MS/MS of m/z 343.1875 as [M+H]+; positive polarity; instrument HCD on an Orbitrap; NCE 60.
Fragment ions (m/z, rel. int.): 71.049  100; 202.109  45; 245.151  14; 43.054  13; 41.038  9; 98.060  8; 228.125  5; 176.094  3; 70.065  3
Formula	C17H22N6O2
Smiles	Cc1cnn(-c2cc(N3CCN(C(=O)C4CCCO4)CC3)ncn2)c1
